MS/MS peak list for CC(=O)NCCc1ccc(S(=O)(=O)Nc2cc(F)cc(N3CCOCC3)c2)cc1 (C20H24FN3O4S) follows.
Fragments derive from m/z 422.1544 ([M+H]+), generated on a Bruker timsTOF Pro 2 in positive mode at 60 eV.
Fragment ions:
196.101 13
195.094 15 C10H12FN2O+
181.078 34 C9H10FN2O+
169.090 11
167.099 4 C9H12FN2+
165.083 12 C9H10FN2+
153.083 8 C8H10FN2+
152.075 4
151.067 5 C8H8FN2+
149.065 3
138.059 100
137.054 5
125.064 4
124.056 4 C7H7FN+
111.048 35
110.041 3 C6H5FN+
